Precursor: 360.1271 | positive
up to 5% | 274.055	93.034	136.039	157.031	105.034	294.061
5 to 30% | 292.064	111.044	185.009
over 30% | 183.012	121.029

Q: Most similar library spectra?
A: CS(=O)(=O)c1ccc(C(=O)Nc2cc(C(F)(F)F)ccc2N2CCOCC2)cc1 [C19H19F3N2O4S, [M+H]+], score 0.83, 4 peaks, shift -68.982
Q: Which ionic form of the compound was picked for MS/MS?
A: [M+H]+
Q: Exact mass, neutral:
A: 359.1191
Q: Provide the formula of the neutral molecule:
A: C19H21NO4S
Q: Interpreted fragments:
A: 292.064 C14H14NO4S+; 274.055 C14H12NO3S+; 183.012 C8H7O3S+; 121.029 C7H5O2+
Q: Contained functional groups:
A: amide; sulfone; benzene ring
Q: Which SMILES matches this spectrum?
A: CS(=O)(=O)c1ccc(C(=O)Nc2cccc(OC3CCCC3)c2)cc1
Q: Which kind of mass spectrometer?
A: Bruker timsTOF Pro 2
Q: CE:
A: 40 eV
Q: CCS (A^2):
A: 199.2
